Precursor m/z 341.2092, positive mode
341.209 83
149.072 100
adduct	[M+H]+
neutral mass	340.2012
formula	C18H24N6O
rdbe	10
smiles	CN(C)c1ncccc1C(=O)N1CCC(Nc2ccc(C)nn2)CC1
instrument	Bruker timsTOF Pro 2
collision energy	20 eV
ccs	173.9
